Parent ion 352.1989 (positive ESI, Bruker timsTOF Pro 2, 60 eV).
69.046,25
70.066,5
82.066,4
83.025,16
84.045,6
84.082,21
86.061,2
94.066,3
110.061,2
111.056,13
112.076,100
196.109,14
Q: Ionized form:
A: [M+H]+
Q: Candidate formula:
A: C16H25N5O4
Q: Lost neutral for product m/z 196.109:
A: C7H12N2O2
Q: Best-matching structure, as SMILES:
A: CC(=O)N1CCN(C(=O)CN2CC(C)OC(c3nc(C)no3)C2)CC1
